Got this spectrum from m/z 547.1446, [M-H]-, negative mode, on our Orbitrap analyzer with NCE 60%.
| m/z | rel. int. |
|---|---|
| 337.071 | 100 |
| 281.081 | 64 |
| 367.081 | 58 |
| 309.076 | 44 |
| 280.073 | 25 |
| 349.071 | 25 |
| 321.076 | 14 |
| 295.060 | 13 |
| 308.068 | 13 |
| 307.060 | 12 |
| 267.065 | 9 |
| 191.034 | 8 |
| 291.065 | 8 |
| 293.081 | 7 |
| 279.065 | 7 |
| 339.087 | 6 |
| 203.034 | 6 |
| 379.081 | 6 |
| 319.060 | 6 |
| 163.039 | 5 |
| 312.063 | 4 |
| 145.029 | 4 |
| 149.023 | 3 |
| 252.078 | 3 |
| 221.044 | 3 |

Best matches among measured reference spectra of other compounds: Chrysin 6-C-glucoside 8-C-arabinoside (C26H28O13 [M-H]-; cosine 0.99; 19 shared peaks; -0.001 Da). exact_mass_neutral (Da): 548.1530. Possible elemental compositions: C15H36Cl2FN6O6PS (+0.6 ppm), C26H28O13 (-2.0 ppm), C37H25O3P (-4.1 ppm); 337 CHNOPSFCl formulas within 5 ppm. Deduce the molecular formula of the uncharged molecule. C26H28O13. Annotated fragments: 367.081 C20H15O7-, 349.071 C20H13O6-, 337.071 C19H13O6-, 321.076 C19H13O5-, 309.076 C18H13O5-, 295.060 C17H11O5-, 281.081 C17H13O4-, 280.073 C17H12O4-. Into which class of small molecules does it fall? Phenylpropanoids and polyketides / Flavonoids. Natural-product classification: Shikimates and Phenylpropanoids > Flavonoids. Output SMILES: C1(O)C(c2c(O)c(C3OCC(O)C(O)C3O)c(O)c3c(=O)cc(-c4ccccc4)oc23)OC(CO)C(O)C1O. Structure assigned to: Chrysin 6-C-arabinoside 8-C-glucoside. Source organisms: Scutellaria baicalensis.
